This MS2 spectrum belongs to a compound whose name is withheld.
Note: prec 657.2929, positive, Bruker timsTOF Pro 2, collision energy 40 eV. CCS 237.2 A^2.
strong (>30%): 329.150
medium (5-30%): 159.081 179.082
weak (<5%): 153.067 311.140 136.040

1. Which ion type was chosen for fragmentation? [2M+H]+
2. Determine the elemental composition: C18H20N2O4
3. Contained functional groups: carboxylic acid, amide, benzene ring, pyridine
4. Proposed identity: 2-benzyl-3-[(1-methyl-2-oxo-1,2-dihydropyridin-4-yl)formamido]butanoic acid
5. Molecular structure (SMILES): CC(NC(=O)c1ccn(C)c(=O)c1)C(Cc1ccccc1)C(=O)O
